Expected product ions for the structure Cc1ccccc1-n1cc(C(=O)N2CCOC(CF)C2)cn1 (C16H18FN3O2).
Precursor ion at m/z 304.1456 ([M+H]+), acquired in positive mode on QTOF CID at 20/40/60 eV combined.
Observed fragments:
<msms>
  <pt mz="91.0547" rel_int="110" label="C7H7+"/>
  <pt mz="103.0547" rel_int="47"/>
  <pt mz="118.0651" rel_int="38"/>
  <pt mz="130.0654" rel_int="131"/>
  <pt mz="142.0553" rel_int="73"/>
  <pt mz="156.0687" rel_int="25" label="C10H8N2+"/>
  <pt mz="157.0762" rel_int="48" label="C10H9N2+"/>
  <pt mz="158.0604" rel_int="45"/>
  <pt mz="159.0572" rel_int="33"/>
  <pt mz="185.0715" rel_int="1000" label="C11H9N2O+"/>
  <pt mz="304.1465" rel_int="397" label="C16H19FN3O2+"/>
</msms>
Ion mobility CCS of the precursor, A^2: 172.6
